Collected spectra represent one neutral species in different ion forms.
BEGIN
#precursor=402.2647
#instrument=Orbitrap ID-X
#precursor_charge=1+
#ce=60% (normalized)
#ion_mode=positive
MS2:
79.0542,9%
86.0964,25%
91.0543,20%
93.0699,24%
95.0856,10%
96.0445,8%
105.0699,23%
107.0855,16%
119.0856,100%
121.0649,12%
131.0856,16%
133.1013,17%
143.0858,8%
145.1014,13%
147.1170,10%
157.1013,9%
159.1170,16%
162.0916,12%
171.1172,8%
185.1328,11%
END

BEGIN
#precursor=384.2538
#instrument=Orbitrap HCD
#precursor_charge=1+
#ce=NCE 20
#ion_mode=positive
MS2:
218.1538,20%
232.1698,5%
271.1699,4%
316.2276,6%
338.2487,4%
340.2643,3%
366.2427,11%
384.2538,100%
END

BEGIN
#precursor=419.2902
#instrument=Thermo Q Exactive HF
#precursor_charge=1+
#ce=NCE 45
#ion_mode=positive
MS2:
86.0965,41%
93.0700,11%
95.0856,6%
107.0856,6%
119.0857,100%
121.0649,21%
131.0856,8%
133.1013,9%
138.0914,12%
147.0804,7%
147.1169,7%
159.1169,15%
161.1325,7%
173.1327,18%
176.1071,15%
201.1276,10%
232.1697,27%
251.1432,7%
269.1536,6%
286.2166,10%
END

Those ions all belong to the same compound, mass 401.2574 from 402.2647 as [M+H]+, 401.2571 from 384.2538 as [M+H-H2O]+, 401.2564 from 419.2902 as [M+NH4]+.
{"formula": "C24H35NO4", "fragments": "from the [M+NH4]+ precursor, 286.2166 C19H28NO+, 251.1432 C18H19O+, 201.1276 C14H17O+, 147.1169 C11H15+, 86.0965 C5H12N+", "smiles": "CC1=CC2C=C(C)C(C)C3C(CC(C)C)NC(=O)C23OC(=O)C=CCC(O)CC1"}
